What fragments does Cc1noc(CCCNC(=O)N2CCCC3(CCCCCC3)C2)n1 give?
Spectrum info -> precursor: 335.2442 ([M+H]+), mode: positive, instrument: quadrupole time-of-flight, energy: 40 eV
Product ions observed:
{194.1547, 100}
{177.1278, 8}
{176.1438, 6}
{168.1755, 19}
{168.0775, 7}
{166.1596, 7}
{152.1070, 2}
{149.1330, 4}
{138.0915, 3}
{126.0919, 5}
{125.0718, 3}
{112.0759, 5}
{109.1015, 22}
{107.0859, 3}
{100.0761, 7}
{98.0603, 7}
{96.0832, 5}
{95.0858, 24}
{86.0600, 4}
{81.0703, 4}
